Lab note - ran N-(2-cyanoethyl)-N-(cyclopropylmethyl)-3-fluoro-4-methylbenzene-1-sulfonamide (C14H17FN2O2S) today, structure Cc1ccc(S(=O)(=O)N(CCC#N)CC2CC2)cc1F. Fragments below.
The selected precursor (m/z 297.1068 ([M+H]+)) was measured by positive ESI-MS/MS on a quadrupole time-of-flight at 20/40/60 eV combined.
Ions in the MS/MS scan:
(297.107,0.58) "C14H18FN2O2S+", (202.034,0.19) "C8H9FNO2S+", (173.007,0.38) "C7H6FO2S+", (109.045,1.00) "C7H6F+", (108.081,0.78), (106.066,0.14) "C7H8N+", (96.081,0.42) "C6H10N+", (83.030,0.21)
